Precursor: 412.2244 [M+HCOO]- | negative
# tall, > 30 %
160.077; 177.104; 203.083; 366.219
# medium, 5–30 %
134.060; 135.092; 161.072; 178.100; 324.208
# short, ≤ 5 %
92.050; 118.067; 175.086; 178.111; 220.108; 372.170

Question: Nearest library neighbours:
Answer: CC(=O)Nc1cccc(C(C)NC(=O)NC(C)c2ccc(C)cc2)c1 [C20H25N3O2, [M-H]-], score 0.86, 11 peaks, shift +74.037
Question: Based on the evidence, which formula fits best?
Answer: C22H29N3O2
Question: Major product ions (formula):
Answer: 203.083 C11H11N2O2-; 177.104 C10H13N2O-; 160.077 C10H10NO-
Question: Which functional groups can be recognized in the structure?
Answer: amide, urea, benzene ring
Question: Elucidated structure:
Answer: CC(=O)Nc1cccc(C(C)NC(=O)NC(C)c2ccc(C(C)C)cc2)c1
Question: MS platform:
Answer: Bruker timsTOF Pro 2
Question: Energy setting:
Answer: 40 eV
Question: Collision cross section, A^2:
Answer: 200.8
